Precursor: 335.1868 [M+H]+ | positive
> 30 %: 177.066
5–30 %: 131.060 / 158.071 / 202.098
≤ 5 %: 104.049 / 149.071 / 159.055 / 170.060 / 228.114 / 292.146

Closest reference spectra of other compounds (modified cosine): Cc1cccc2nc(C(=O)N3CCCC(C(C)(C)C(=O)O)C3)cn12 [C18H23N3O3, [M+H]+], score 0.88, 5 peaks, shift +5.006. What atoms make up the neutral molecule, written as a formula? C20H22N4O. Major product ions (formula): 228.114 C13H14N3O+; 202.098 C11H12N3O+; 158.071 C9H8N3+; 131.060 C8H7N2+; 104.049 C7H6N+. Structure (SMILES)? Cc1ccc2nc(C(=O)N3CCN(c4ccccc4C)CC3)cn2c1. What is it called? 1-{6-METHYLIMIDAZO[1,2-A]PYRIDINE-2-CARBONYL}-4-(2-METHYLPHENYL)PIPERAZINE. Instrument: Orbitrap ID-X. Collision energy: NCE 60.
